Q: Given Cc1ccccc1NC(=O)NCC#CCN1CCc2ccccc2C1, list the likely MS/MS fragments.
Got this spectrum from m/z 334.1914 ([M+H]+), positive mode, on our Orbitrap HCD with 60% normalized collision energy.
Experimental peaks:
68.0491 999 C4H6N+
132.0804 97 C9H10N+
201.1021 95 C12H13N2O+
41.0384 64 C3H5+
134.0597 46 C8H8NO+
91.0538 45 C7H7+
146.0961 41 C10H12N+
106.0648 40 C7H8N+
70.0647 40 C4H8N+
108.0803 34 C7H10N+
143.0727 31 C10H9N+
98.0596 30 C5H8NO+
130.0647 28 C9H8N+
105.0695 26 C8H9+
129.0695 23 C10H9+
158.0960 22 C11H12N+
